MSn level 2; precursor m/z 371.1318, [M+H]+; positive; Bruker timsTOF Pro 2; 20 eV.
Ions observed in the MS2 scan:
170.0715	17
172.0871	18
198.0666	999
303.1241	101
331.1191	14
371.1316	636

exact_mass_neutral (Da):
370.1241
Deduce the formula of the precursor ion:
C19H17F2N4O2+
Formula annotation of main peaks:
303.1241 C18H15N4O+, 198.0666 C11H8N3O+
Peak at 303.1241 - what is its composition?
C18H15N4O+
Interpret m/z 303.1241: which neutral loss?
CH2F2O
Neutral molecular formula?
C19H16F2N4O2
Rings/DBs:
13
Which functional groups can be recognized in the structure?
amide, aniline nitrogen, benzene ring, pyrimidine
Output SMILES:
Cc1cc(NC(=O)c2cccc(Nc3ncccn3)c2)ccc1OC(F)F
